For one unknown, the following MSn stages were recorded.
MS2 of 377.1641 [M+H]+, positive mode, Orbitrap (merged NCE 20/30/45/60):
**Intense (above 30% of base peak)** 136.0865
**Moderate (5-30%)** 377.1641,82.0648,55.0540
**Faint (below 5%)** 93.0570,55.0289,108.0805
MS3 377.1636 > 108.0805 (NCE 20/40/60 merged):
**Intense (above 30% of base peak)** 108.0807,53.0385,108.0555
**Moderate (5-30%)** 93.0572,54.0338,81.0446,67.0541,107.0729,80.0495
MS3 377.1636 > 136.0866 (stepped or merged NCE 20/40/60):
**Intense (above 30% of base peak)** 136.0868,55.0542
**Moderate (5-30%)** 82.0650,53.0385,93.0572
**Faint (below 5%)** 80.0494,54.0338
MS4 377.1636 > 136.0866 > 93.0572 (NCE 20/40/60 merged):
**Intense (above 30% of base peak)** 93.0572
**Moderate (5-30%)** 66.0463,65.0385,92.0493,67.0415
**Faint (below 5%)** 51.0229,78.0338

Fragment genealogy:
C16H19F2N8O+ -(C9H9F2N5O)-> C7H10N3+ -(CH3N2)-> C6H7N+
Formula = C16H18F2N8O
Smiles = O=C(Nc1cnn(Cc2nnc3n2CCCC3)c1)c1ccnn1CC(F)F
